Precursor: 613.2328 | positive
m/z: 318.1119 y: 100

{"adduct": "[2M+Na]+", "formula": "C15H18FNO4", "instrument": "Bruker timsTOF Pro 2", "collision_energy": "20 eV", "ccs": "239.2"}
